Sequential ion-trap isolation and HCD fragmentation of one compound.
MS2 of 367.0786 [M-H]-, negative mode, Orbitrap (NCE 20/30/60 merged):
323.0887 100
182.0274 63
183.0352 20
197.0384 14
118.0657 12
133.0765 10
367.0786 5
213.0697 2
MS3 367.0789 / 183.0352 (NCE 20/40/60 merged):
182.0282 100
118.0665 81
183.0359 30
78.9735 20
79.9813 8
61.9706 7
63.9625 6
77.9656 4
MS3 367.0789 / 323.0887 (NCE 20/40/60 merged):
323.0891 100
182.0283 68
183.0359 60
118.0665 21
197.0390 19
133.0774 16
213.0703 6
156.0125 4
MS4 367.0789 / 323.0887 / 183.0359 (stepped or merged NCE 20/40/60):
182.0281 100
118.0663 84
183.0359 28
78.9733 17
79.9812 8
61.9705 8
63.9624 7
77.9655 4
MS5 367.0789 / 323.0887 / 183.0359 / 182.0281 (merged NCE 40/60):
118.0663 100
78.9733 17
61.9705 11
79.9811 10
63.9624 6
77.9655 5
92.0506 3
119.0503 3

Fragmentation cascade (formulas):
C16H19N2O4S2-, minus C8H10NO2S gives C8H9NO2S-
C16H19N2O4S2-, minus CO2 gives C15H19N2O2S2-, minus C7H10NS gives C8H9NO2S-, minus H gives C8H8NO2S-
formula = C16H20N2O4S2
smiles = Cc1sc(C(=O)O)cc1CN(C)C(C)c1ccc(S(N)(=O)=O)cc1
